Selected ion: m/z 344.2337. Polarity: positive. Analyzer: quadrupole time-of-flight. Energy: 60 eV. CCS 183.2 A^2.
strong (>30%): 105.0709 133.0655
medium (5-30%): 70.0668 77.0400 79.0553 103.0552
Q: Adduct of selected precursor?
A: [M+H]+
Q: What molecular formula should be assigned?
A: C20H29N3O2
Q: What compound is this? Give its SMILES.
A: Cc1cccc(C(=O)N2CCCC(CNC(=O)C3CCCN3)C2)c1C
